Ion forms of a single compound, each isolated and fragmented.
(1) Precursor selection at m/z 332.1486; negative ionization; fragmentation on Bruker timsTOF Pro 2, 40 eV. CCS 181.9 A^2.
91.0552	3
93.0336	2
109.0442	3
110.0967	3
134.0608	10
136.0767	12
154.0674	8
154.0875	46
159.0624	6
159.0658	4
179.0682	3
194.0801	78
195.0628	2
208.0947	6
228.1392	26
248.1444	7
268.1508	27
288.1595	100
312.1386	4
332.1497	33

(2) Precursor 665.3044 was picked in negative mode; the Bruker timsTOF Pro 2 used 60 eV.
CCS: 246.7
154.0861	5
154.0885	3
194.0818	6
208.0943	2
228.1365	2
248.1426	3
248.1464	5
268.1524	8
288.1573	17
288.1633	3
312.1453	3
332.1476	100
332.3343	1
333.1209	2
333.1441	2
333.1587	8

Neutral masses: 333.1559 from 332.1486 as [M-H]-, 333.1558 from 665.3044 as [2M-H]-.
Question: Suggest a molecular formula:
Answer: C16H22F3NO3
Question: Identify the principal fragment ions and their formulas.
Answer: from the [M-H]- precursor, 288.1595 C15H21F3NO-, 268.1508 C15H20F2NO-, 228.1392 C15H18NO-, 194.0801 C8H11F3NO-, 154.0875 C8H12NO2-
Question: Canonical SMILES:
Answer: O=C(O)C1CC12CCN(C(=O)C1CCCC(C(F)(F)F)C1)CC2
